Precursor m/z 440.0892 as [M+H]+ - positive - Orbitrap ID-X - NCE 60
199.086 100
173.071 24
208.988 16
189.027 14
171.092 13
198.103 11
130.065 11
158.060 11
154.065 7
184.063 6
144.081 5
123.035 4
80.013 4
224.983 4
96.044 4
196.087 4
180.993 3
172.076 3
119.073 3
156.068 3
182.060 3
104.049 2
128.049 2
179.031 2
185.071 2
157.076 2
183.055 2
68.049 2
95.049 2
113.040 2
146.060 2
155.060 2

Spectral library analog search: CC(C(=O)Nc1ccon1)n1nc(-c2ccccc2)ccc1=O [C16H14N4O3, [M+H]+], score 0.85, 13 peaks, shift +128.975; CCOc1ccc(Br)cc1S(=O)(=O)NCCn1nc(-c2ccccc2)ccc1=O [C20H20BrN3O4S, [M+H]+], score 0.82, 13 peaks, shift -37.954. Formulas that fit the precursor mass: C19H16F3N3O4S (+1.3 ppm), C12H24F2N3O6PS2 (+1.6 ppm), C10H21F3N7O3PS2 (-4.0 ppm); 142 CHNOPSFCl formulas within 5 ppm. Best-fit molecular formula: C19H16F3N3O4S. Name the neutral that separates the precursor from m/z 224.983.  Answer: C12H13N3O. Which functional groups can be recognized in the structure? sulfonamide, benzene ring, trifluoromethyl. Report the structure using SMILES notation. O=c1ccc(-c2ccccc2)nn1CCNS(=O)(=O)c1ccc(OC(F)(F)F)cc1.
